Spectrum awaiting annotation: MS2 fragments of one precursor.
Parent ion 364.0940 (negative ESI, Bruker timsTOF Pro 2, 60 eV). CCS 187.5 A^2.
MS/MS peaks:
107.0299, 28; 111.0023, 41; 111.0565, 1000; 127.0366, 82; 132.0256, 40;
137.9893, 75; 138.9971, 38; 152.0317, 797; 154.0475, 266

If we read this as [M-H]-, the neutral should be 364.0940 + 1.0073 = 365.1013 Da.
Mass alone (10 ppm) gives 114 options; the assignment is C17H17F2N3O2S, error +0.9 ppm, RDBE 10.
With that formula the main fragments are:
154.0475 C8H6F2N-, loss of C9H10N2O2S
152.0317 C8H4F2N-, loss of C9H12N2O2S
138.9971 C5H3N2OS-, loss of C12H13F2NO
137.9893 C5H2N2OS-, loss of C12H14F2NO
132.0256 C8H3FN-, loss of C9H13FN2O2S
127.0366 C7H5F2-, loss of C10H11N3O2S
111.0023 C4H3N2S-, loss of C13H13F2NO2
Bond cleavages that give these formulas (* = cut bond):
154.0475 *N1CCc2c(F)cc(F)cc21
152.0317 *N1CCc2c(F)cc(F)cc21
127.0366 *Cc1c(*)cc(F)cc1F
111.0023 *Cc1csc(N*)n1
All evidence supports C17H17F2N3O2S with the connectivity CC(C)C(=O)Nc1nc(CC(=O)N2CCc3c(F)cc(F)cc32)cs1.
